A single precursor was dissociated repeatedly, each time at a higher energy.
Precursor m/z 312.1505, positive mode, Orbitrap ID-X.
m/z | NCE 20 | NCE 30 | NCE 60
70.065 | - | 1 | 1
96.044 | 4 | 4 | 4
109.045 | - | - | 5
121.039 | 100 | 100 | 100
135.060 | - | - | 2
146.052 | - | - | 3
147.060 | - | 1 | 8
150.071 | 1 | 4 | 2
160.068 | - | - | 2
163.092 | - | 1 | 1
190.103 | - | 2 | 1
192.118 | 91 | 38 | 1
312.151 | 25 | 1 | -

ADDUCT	[M+H]+
FRAGMENTS	192.118 C12H15FN+; 121.039 C6H5N2O+
FORMULA	C18H18FN3O
SMILES	O=C(Nc1ccncc1)N1CCC(=Cc2ccccc2F)CC1
